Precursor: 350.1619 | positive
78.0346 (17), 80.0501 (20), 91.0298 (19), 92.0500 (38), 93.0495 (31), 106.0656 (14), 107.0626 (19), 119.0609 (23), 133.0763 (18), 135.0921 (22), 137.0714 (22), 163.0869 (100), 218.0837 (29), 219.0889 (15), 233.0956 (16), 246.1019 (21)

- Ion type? [M+H]+
- Candidate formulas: C13H24ClF4N3O (+0.6 ppm), C19H19N5O2 (+2.1 ppm), C15H24FNO7 (+2.7 ppm); 55 CHNOPSFCl formulas within 10 ppm
- Candidate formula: C19H19N5O2
- Canonical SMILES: O=C(Nc1c[nH]nc1-c1ccccc1)c1cc(N2CCOCC2)ccn1
- Instrument: Bruker timsTOF Pro 2
- Which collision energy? 60 eV
- CCS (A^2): 183.3
